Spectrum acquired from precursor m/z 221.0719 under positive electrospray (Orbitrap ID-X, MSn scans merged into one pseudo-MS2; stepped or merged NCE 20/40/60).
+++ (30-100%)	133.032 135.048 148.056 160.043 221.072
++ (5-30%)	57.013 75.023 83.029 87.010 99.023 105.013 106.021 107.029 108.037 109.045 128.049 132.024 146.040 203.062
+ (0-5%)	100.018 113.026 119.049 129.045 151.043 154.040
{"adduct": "[M+H]+", "neutral_mass": "220.0648", "candidate_formulas": "C11H9FN2O2 (-0.8 ppm), C8H13ClF4 (+2.0 ppm), C12H13O2P (-3.1 ppm), C13H13ClO (-3.9 ppm); 6 CHNOPSFCl formulas within 5 ppm", "formula": "C11H9FN2O2", "diagnostic_ions": "109.045 = fluorobenzyl", "name": "1-(4-fluoro-2-methylphenyl)-1H-pyrazole-3-carboxylic acid", "smiles": "Cc1cc(F)ccc1-n1ccc(C(=O)O)n1"}
